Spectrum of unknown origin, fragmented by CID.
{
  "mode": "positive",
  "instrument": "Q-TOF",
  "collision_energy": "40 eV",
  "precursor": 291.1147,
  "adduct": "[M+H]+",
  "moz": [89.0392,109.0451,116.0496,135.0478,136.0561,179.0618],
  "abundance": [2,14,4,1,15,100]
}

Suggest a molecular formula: C15H15FN2O3
Predicted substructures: amide, benzene ring, aryl fluoride
Propose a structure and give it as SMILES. O=C(Nc1nc(-c2ccccc2F)co1)C1CCOCC1
Can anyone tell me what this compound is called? N-[4-(2-fluorophenyl)-1,3-oxazol-2-yl]oxane-4-carboxamide
